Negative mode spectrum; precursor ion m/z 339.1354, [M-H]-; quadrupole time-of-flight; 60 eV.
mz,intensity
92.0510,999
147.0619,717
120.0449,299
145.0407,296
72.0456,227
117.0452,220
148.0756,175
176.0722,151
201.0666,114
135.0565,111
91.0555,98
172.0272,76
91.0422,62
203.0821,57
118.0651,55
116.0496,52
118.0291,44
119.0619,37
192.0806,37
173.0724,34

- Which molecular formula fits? C19H20N2O4
- Candidate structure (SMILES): CCC(=O)Nc1cccc(C(=O)NC(Cc2ccccc2)C(=O)O)c1
